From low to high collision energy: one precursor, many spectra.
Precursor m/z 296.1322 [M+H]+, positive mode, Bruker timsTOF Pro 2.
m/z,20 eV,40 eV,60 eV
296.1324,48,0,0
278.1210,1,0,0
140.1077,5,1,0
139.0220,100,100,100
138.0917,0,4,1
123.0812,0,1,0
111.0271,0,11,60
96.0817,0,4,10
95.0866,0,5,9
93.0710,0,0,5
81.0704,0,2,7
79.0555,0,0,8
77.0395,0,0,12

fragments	139.0220 C7H7OS+; 111.0271 C6H7S+; 77.0395 C6H5+
formula	C15H21NO3S
smiles	c1(C)scc(C(=O)N2CCCC(CCC(=O)O)C2)c1C
